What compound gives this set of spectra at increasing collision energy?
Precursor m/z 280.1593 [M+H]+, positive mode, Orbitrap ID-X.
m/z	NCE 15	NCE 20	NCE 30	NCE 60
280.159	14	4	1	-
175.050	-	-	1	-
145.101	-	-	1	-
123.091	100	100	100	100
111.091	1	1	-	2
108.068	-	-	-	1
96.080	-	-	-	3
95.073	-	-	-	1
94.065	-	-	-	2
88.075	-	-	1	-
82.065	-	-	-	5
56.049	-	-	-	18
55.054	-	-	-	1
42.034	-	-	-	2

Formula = C13H21N5S
Smiles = Cc1nn(C)c(C)c1CNc1nc(C(C)(C)C)ns1
